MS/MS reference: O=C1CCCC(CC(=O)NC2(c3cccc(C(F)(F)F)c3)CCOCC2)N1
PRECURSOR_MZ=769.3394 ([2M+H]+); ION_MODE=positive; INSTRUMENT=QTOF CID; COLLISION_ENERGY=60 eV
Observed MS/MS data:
#1 mz: 98.060, int: 0.33 <C5H8NO+>
#2 mz: 140.071, int: 0.32 <C7H10NO2+>
#3 mz: 157.098, int: 1.00 <C7H13N2O2+>
#4 mz: 159.042, int: 0.08 <C8H6F3+>
#5 mz: 185.058, int: 0.07 <C10H8F3+>
#6 mz: 385.173, int: 0.14 <C19H24F3N2O3+>
CCS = 252.1
